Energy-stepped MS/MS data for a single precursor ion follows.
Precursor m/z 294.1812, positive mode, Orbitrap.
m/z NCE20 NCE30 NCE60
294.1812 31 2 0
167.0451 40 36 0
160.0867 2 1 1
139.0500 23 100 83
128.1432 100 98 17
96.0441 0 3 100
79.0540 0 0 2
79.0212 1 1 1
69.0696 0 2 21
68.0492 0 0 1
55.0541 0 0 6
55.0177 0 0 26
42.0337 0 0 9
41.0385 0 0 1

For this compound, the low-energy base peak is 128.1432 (C8H18N+) and the high-energy base peak is 96.0441 (C5H6NO+).
ADDUCT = [M+H]+
FRAGMENTS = 167.0451 C7H7N2O3+; 139.0500 C6H7N2O2+; 128.1432 C8H18N+; 96.0441 C5H6NO+; 69.0696 C5H9+; 55.0177 C3H3O+
FORMULA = C15H23N3O3
SMILES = Cc1[nH]c(=O)[nH]c(=O)c1CC(=O)N1CC(C)CCCC1C
